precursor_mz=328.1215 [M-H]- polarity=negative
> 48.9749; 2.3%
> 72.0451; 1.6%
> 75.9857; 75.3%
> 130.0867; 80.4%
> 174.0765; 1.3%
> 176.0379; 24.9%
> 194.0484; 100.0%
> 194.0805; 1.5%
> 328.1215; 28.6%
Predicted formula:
C15H23NO5S
Anyone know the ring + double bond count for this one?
5
Connectivity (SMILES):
COc1ccc(CCS(=O)(=O)NCC2(O)CCOCC2)cc1
Instrument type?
Orbitrap ID-X
CE:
20% (normalized)
